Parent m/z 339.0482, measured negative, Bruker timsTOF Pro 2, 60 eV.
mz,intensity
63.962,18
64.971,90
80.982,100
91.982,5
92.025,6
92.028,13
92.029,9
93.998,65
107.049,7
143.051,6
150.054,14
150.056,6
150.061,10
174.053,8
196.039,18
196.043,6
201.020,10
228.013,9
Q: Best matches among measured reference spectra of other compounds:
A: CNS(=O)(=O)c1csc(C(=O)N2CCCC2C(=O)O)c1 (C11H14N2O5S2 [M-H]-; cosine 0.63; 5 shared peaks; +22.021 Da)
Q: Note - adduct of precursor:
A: [M-H]-
Q: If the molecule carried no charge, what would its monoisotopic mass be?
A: 340.0551
Q: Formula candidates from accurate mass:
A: C12H16ClF2N2O3P (-0.1 ppm), C14H16N2O4S2 (+1.0 ppm), C19H10F2O4 (+2.2 ppm); 119 CHNOPSFCl formulas within 10 ppm
Q: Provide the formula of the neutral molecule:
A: C14H16N2O4S2
Q: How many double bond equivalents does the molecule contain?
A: 8
Q: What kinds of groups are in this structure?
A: amide, methoxy, sulfonamide, benzene ring, thiophene
Q: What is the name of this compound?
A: 3-methoxy-N-{[5-(methylsulfamoyl)thiophen-2-yl]methyl}benzamide
Q: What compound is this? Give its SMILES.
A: CNS(=O)(=O)c1ccc(CNC(=O)c2cccc(OC)c2)s1
